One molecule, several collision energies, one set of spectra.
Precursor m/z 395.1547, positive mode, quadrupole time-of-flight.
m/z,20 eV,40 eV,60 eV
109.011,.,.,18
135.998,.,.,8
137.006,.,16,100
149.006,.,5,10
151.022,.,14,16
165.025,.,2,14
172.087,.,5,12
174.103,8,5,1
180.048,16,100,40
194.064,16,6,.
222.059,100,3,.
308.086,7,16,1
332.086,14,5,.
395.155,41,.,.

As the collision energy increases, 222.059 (C11H12NO2S+) gives way to 137.006 (C7H5OS+) as the dominant ion.
1. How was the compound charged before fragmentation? [M+H]+
2. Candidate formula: C21H22N4O2S
3. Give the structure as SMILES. Cc1cn(-c2ccccc2)nc1NC(=O)c1ccccc1SCC(=O)N(C)C
